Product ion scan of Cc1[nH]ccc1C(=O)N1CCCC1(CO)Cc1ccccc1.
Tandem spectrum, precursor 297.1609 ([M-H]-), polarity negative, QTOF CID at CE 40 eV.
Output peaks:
78.036 (4, C5H4N-), 80.050 (100, C5H6N-), 91.055 (9, C7H7-), 105.045 (11, C6H5N2-), 107.038 (10, C6H5NO-), 107.061 (2, C6H7N2-), 108.046 (8, C6H6NO-), 124.041 (4, C6H6NO2-), 132.082 (2, C9H10N-), 147.058 (3, C8H7N2O-), 159.057 (6, C9H7N2O-), 172.061 (2), 172.114 (4, C12H14N-), 173.071 (4, C10H9N2O-), 175.087 (8, C10H11N2O-), 187.089 (11, C11H11N2O-), 189.104 (18, C11H13N2O-), 190.123 (2, C12H16NO-), 205.099 (12, C11H13N2O2-), 297.162 (3, C18H21N2O2-)
